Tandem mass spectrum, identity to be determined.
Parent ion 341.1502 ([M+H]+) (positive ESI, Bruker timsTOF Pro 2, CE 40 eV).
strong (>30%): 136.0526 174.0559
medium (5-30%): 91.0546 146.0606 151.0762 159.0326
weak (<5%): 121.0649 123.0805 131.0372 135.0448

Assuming [M+H]+, what neutral mass results? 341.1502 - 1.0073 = 340.1429 Da.
Tolerance 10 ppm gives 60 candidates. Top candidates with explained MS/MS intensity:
C12H20N8O2S -0.2 ppm, 98%
C16H21FN2O5 -1.5 ppm, 98%
C19H20N2O4 +1.8 ppm, 98%
C12H17FN8O3 +6.3 ppm, 100%
Rather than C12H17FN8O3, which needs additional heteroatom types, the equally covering C19H20N2O4 is selected (+1.8 ppm, RDBE 11).
Consistent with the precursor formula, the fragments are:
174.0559 C10H8NO2+, loss of C9H13NO2
159.0326 C9H5NO2+, loss of C10H16NO2
151.0762 C9H11O2+, loss of C10H10N2O2
146.0606 C9H8NO+, loss of C10H13NO3
136.0526 C8H8O2+, loss of C11H13N2O2
Annotation: COc1ccc2[nH]cc(C(=O)NCc3cccc(OC)c3OC)c2c1, C19H20N2O4
